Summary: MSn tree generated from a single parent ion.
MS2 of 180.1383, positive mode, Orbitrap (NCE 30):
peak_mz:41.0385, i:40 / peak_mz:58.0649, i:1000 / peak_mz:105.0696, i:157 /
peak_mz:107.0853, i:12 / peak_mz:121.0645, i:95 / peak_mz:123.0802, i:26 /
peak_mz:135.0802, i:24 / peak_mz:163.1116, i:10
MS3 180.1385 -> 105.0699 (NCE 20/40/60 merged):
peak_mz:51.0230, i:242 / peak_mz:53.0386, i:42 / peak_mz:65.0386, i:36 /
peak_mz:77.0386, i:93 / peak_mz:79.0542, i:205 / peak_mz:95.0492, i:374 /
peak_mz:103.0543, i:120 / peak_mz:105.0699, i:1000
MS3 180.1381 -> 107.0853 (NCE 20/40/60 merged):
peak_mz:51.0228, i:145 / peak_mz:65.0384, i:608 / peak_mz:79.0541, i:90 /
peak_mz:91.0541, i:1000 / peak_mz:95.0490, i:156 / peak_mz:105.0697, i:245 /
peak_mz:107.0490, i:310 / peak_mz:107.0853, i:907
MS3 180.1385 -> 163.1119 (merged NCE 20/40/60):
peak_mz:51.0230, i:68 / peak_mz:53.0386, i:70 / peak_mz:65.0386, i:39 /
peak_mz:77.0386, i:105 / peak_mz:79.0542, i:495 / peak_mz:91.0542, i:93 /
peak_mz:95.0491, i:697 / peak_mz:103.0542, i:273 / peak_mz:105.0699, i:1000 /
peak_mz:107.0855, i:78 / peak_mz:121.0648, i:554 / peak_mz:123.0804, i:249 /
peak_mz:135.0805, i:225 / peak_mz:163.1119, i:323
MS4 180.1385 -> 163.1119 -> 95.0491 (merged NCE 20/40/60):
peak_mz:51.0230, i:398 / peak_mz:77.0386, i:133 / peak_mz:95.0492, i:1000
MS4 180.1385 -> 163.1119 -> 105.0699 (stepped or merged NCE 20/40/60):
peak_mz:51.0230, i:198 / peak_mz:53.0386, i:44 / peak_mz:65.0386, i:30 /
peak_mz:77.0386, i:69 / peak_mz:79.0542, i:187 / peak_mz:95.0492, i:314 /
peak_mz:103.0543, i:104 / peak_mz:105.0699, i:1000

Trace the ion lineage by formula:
C11H18NO+ -(C3H9NO)-> C8H9+
C11H18NO+ -(C3H7NO)-> C8H11+
C11H18NO+ -(H3N)-> C11H15O+ -(C3H6O)-> C8H9+
{"adduct": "[M+H]+", "formula": "C11H17NO", "class": "Benzenoids > Phenol ethers", "name": "Mexiletine", "smiles": "Cc1cccc(C)c1OCC(C)N"}
